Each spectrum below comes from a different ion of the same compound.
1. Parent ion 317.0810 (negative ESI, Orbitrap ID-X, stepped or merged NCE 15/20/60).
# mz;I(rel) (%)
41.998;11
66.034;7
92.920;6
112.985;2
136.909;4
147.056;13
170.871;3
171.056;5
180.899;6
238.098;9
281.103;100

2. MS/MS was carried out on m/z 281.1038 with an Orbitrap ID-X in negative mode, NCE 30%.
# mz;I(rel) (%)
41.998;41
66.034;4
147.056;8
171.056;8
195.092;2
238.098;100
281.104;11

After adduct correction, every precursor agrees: 282.1116 from 317.0810 as [M+Cl]-, 282.1111 from 281.1038 as [M-H]-.
formula: C15H14N4O2
fragments: from the [M+Cl]- precursor, 281.103 C15H13N4O2-, 238.098 C14H12N3O-, 147.056 C8H7N2O-, 66.034 C4H4N-, 41.998 CNO-
smiles: CC(=C1C(=O)Nc2ccc(NC(N)=O)cc21)c1ccc[nH]1
